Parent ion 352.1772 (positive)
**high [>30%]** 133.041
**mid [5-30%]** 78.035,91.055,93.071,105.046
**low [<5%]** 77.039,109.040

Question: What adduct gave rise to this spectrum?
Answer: [M+H]+
Question: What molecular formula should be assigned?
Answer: C19H21N5O2
Question: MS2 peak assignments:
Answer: 133.041 C7H5N2O+; 105.046 C6H5N2+; 93.071 C7H9+; 91.055 C7H7+; 78.035 C5H4N+
Question: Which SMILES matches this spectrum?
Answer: n1nc(C2CC2)oc1C12CCCC1CN(C(=O)c1ccc(C#N)n1C)C2
Question: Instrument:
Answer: Bruker timsTOF Pro 2
Question: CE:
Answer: 60 eV
Question: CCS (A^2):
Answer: 187.5
